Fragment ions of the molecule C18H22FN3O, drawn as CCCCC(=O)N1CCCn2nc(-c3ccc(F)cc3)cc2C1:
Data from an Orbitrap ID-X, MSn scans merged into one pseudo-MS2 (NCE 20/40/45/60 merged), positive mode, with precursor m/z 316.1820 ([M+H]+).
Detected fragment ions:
51.0229,4
57.0697,11
70.0650,3
120.0369,4
145.0647,3
146.0525,30
147.0603,5
148.0556,4
155.0602,4
175.0666,55
189.0822,9
193.0772,7
203.0979,38
204.0932,10
232.1246,5
316.1819,100
